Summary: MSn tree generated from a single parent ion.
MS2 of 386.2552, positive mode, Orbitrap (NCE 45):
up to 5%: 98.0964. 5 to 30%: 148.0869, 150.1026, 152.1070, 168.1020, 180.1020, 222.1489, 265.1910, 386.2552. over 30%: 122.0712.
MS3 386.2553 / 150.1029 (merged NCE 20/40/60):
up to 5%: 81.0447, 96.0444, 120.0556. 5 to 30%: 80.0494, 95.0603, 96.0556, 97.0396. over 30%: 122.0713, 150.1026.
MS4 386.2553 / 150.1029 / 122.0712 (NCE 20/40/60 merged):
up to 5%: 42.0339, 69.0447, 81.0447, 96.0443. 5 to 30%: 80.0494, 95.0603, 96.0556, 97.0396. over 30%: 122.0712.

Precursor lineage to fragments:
C21H32N5O2+, minus C13H20N2O2 gives C8H12N3+, minus C2H4 gives C6H8N3+
{"adduct": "[M+H]+", "formula": "C21H31N5O2", "smiles": "O=C1CC2(CCCC2)CC(=O)N1CCCCN1CCN(c2ncccn2)CC1", "name": "buspirone"}
